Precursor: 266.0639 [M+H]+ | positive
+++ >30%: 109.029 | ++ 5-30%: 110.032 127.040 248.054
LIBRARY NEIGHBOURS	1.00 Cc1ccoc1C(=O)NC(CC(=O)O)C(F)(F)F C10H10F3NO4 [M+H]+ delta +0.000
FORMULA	C10H10F3NO4
GROUPS	carboxylic acid; amide; furan; trifluoromethyl
SMILES	Cc1ccc(C(=O)NC(CC(=O)O)C(F)(F)F)o1
INSTRUMENT	Bruker timsTOF Pro 2
COLLISION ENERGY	20 eV
CCS	148.3
